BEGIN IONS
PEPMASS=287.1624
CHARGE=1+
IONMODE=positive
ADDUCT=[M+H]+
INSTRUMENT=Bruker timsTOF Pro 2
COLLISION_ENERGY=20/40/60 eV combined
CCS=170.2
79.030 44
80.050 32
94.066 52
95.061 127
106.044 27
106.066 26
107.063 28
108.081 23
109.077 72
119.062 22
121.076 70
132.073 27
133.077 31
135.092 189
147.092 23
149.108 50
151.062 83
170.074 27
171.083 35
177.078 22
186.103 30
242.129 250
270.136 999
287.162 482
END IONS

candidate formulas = C14H18N6O (+3.2 ppm), C9H24FN4O3P (-6.6 ppm), C13H25F3OS (-9.4 ppm); 19 CHNOPSFCl formulas within 10 ppm
formula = C14H18N6O
fragments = 270.136 C14H16N5O+; 135.092 C8H11N2+; 95.061 C5H7N2+
smiles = C1CN(c2ccc(C(N)=O)nn2)CCC1c1ccn(C)n1
